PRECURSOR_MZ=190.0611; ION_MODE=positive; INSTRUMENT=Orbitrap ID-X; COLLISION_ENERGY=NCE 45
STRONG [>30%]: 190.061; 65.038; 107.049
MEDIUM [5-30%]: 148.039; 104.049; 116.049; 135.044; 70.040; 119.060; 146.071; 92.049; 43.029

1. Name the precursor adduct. [M+H]+
2. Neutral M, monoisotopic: 189.0538
3. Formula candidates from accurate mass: C9H7N3O2 (0.0 ppm), C6H11ClF3N (+3.2 ppm), C4H10F3N3S (-4.9 ppm)
4. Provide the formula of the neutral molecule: C9H7N3O2
5. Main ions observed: 146.071 C8H8N3+, 107.049 C7H7O+, 70.040 C2H4N3+
6. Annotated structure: O=C(O)c1ccc(-n2cnnc2)cc1
